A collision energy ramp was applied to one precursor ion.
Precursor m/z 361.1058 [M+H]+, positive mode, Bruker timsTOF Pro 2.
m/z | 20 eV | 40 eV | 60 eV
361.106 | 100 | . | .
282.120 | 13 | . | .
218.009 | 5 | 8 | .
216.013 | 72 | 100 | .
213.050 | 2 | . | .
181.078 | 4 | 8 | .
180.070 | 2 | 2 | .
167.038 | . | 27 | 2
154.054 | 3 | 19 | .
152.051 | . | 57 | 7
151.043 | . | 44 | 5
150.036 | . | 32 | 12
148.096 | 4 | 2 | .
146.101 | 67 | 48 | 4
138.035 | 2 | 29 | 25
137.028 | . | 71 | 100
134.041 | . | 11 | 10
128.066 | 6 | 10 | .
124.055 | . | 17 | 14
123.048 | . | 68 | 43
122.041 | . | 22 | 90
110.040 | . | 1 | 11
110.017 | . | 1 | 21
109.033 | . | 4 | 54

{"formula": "C15H21FN2O3S2", "smiles": "CC(C)C1CN(C(=O)c2cc(F)ccc2NS(C)(=O)=O)CCS1"}
